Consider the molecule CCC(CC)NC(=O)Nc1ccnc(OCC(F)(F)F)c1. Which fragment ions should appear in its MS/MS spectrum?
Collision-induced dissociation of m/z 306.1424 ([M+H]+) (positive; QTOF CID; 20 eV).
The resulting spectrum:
m/z 148.1129 intensiteit 3.2
m/z 193.0593 intensiteit 100.0 (C7H8F3N2O+)
m/z 219.0387 intensiteit 9.4 (C8H6F3N2O2+)
m/z 306.1430 intensiteit 22.4 (C13H19F3N3O2+)
